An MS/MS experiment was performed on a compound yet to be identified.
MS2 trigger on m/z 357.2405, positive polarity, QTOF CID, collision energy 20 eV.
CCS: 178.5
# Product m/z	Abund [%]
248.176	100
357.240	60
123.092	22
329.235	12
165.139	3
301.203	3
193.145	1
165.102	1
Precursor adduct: [M+H]+. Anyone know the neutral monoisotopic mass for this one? 356.2325. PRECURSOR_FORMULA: C19H29N6O+. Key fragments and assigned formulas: 248.176 C14H22N3O+; 123.092 C7H11N2+. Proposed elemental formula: C19H28N6O. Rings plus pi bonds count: 9. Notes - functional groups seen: amide, pyrrolidine, pyrazole. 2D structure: Cc1nn(C)c(C)c1CCC(=O)N1CCCC1Cn1cc(C2CC2)nn1.
